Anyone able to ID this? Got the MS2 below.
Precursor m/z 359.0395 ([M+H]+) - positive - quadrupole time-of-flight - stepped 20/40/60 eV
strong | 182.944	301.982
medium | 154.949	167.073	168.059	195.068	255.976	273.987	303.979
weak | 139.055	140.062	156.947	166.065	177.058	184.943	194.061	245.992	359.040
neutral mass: 358.0317
precursor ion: C17H16BrN2O2+
fragments: 301.982 C14H9BrNO2+, 182.944 C7H4BrO+, 154.949 C6H4Br+
formula: C17H15BrN2O2
rdbe: 11
groups: amide, benzene ring, aryl bromide
smiles: c1(Br)cccc(C(=O)Nc2cccc(C(=O)NC3CC3)c2)c1
